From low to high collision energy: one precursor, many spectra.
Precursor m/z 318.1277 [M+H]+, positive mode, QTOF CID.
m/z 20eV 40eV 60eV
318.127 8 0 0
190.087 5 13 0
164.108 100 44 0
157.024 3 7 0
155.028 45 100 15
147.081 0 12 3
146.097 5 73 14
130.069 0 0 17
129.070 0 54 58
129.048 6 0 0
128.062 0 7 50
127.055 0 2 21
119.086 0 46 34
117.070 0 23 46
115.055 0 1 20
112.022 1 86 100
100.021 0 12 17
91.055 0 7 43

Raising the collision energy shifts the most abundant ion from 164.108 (C10H14NO+) to 112.022 (C5H6NS+).
Formula	C16H19N3O2S
Smiles	O=C(NCCc1nccs1)N1CCc2ccccc2C1CO
Name	1-(hydroxymethyl)-N-[2-(1,3-thiazol-2-yl)ethyl]-1,2,3,4-tetrahydroisoquinoline-2-carboxamide
